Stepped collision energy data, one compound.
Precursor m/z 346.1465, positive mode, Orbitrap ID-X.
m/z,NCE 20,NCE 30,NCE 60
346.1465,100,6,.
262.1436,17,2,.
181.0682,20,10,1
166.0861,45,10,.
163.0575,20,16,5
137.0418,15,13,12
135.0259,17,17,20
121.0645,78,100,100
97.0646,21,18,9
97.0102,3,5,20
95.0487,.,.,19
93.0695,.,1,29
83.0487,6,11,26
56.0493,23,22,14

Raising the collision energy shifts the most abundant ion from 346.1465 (C19H24NO3S+) to 121.0645 (C8H9O+).
{"adduct": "[M+H]+", "formula": "C19H23NO3S", "smiles": "CC(Oc1ccccc1)C(=O)NCC1(c2cccs2)CCOCC1"}
